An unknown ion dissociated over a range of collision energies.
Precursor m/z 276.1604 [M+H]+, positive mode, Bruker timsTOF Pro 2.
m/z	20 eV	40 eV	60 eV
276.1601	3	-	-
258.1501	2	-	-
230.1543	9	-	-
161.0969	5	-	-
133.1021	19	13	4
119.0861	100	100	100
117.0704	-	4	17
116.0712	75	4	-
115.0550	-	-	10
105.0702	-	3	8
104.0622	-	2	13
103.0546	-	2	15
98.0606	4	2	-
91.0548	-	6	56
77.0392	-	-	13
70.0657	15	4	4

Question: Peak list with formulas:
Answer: 133.1021 C10H13+; 119.0861 C9H11+; 117.0704 C9H9+; 116.0712 C5H10NO2+; 115.0550 C9H7+; 104.0622 C8H8+; 103.0546 C8H7+; 91.0548 C7H7+
Question: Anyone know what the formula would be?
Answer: C16H21NO3
Question: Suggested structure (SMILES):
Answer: Cc1ccc(CCC(=O)NC2(C(=O)O)CCC2)c(C)c1
Question: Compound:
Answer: 1-[3-(2,4-dimethylphenyl)propanamido]cyclobutane-1-carboxylic acid
